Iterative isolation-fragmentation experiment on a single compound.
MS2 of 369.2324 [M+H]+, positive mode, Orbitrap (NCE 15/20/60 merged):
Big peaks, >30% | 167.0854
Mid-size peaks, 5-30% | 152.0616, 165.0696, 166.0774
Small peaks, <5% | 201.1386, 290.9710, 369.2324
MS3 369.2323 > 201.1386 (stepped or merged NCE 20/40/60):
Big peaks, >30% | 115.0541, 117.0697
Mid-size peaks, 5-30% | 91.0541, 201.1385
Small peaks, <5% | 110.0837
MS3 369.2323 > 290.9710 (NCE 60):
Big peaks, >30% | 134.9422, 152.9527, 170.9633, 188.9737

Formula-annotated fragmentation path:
C26H29N2+ -(C13H12)-> C13H17N2+
Question: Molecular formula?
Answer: C26H28N2
Question: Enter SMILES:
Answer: C(=Cc1ccccc1)CN1CCN(C(c2ccccc2)c2ccccc2)CC1
Question: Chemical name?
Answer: cinnarizine
